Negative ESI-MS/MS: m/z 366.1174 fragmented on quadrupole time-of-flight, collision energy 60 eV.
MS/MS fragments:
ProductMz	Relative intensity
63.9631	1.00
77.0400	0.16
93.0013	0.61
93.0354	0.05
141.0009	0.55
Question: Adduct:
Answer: [M-H]-
Question: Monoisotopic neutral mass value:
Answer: 367.1242
Question: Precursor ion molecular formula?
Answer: C21H20NO3S-
Question: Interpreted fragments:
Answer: 141.0009 C6H5O2S-, 93.0013 C2H5O2S-, 63.9631 O2S-
Question: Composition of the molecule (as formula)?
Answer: C21H21NO3S
Question: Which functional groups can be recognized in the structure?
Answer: amide, sulfone, benzene ring
Question: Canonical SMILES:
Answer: CCS(=O)(=O)c1ccccc1C(=O)NC(C)c1cccc2ccccc12
